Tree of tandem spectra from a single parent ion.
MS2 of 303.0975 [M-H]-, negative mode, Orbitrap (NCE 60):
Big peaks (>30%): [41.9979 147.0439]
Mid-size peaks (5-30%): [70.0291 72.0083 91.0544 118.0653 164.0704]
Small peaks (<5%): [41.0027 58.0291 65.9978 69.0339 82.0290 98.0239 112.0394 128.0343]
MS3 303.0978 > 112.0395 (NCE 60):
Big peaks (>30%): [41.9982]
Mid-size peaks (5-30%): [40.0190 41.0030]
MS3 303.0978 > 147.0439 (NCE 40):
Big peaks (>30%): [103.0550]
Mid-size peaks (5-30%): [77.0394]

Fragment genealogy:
C15H15N2O5- -(C10H9NO3)-> C5H6NO2-
Question: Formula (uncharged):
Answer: C15H16N2O5
Question: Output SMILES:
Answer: O=C(CCc1cc(=O)[nH]o1)NC(Cc1ccccc1)C(=O)O
